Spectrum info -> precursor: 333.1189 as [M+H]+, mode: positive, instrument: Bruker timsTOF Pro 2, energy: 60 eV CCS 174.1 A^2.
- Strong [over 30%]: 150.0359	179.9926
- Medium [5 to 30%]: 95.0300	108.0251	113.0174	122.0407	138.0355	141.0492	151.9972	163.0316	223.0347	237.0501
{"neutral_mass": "332.1107", "precursor_ion": "C16H18FN4OS+", "fragments": "237.0501 C11H10FN2OS+; 223.0347 C10H8FN2OS+; 179.9926 C8H3FNOS+", "formula": "C16H17FN4OS", "smiles": "CCn1c(SCCCn2ccnc2)nc2ccc(F)cc2c1=O", "name": "3-ethyl-6-fluoro-2-{[3-(1H-imidazol-1-yl)propyl]sulfanyl}-3,4-dihydroquinazolin-4-one"}
